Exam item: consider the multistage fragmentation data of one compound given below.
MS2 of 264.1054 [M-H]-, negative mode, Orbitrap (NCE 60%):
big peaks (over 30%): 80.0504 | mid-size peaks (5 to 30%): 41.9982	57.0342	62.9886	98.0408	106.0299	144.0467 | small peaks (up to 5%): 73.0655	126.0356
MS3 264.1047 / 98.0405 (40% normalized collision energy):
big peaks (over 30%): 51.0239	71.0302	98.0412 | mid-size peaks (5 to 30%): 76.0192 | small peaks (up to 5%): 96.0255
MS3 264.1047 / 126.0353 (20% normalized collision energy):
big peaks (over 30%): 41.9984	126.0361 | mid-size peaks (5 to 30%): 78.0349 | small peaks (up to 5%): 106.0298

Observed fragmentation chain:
C11H16F2NO4-, minus C6H11FO4 gives C5H5FN-
Based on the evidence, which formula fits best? C11H17F2NO4. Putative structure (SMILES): CC(C)(C)OC(=O)N1CCC(F)(F)C(C(=O)O)C1.
